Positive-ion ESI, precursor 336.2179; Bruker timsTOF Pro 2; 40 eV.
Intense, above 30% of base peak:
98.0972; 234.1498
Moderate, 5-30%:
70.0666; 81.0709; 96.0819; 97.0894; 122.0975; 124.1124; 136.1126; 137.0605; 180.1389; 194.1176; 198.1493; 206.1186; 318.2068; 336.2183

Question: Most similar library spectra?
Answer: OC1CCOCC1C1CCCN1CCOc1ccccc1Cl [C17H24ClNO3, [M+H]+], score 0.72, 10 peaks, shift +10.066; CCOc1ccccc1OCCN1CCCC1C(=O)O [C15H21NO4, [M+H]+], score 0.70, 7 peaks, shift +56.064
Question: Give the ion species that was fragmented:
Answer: [M+H]+
Question: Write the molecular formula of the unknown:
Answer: C19H29NO4
Question: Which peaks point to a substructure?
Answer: 70.0666 = pyrrolinium (proline/pyrrolidine immonium)
Question: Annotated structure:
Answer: O(CCN1CCCC1C1COCCC1O)c1ccccc1OCC
